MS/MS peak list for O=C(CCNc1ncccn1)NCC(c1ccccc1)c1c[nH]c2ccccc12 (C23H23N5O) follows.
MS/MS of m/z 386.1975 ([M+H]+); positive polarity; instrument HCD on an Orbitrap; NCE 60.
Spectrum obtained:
55.0176 3
96.0552 5
103.0538 6
108.0551 100
120.0803 18
150.0658 6
220.1117 6
